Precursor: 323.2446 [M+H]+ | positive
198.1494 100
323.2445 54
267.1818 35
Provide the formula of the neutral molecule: C17H30N4O2. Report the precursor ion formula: C17H31N4O2+. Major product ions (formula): 267.1818 C13H23N4O2+; 198.1494 C11H20NO2+. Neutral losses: C4H8 (butene) to 267.1818. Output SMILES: CCOC1CC(O)C12CCN(Cc1ncnn1C(C)(C)C)CC2. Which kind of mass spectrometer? Bruker timsTOF Pro 2. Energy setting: 20 eV. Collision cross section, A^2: 183.9.
